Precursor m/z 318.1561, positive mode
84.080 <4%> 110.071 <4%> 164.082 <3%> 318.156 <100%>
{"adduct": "[M+H]+", "neutral_mass": "317.1488", "formula": "C15H19N5O3", "precursor_ion": "C15H20N5O3+", "fragments": "110.071 C5H8N3+, 84.080 C5H10N+", "groups": "lactam, imide, urea, piperidine, pyrazole", "smiles": "Cn1cc(N2CCC(N3C(=O)C4CCCCN4C3=O)C2=O)cn1", "instrument": "Orbitrap ID-X", "collision_energy": "NCE 20"}
